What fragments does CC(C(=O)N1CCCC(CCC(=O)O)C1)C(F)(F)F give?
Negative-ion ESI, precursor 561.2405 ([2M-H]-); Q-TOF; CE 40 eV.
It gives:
large (30-100%) at m/z 260.111.
medium (5-30%) at m/z 176.108 220.098 240.104.
